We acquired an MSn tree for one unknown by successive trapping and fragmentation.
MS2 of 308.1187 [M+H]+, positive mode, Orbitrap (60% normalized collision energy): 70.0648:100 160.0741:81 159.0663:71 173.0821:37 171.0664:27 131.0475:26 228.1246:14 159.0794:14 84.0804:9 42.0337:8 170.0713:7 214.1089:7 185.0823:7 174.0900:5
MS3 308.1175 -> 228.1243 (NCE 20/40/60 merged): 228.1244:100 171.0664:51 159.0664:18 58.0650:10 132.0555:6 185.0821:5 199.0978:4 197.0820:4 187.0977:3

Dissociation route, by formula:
C13H18N5O2S+ -(CH4O2S)-> C12H14N5+
Provide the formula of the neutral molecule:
C13H17N5O2S
Give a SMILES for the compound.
c1ccc2c(N3CCC(N(C)S(C)(=O)=O)C3)ncnc2n1
